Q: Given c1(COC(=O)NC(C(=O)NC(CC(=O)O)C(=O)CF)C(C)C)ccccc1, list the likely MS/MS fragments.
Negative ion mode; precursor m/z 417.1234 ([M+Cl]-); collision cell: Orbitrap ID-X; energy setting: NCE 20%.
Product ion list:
381.145/0.12 <C18H22FN2O6->; 273.088/0.74 <C14H13N2O4->; 253.082/0.07 <C11H13N2O5->; 209.093/1.00 <C10H13N2O3->; 167.083/0.03 <C8H11N2O2->; 141.067/0.11 <C6H9N2O2->
